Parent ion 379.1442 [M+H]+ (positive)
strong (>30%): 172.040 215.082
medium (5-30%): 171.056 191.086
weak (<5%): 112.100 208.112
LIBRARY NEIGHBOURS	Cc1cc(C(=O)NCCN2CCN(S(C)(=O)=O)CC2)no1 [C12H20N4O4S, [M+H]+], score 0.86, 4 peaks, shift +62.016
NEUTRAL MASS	378.1362
FORMULA	C17H22N4O4S
PRECURSOR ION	C17H23N4O4S+
FRAGMENTS	215.082 C12H11N2O2+; 172.040 C10H6NO2+; 171.056 C10H7N2O+
GROUPS	amide; tertiary amine; sulfonamide; benzene ring; pyridine; piperazine
SMILES	c1(=O)c(C(=O)NCCN2CCN(S(C)(=O)=O)CC2)c[nH]c2ccccc12
INSTRUMENT	Bruker timsTOF Pro 2
COLLISION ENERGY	40 eV
CCS	191.9
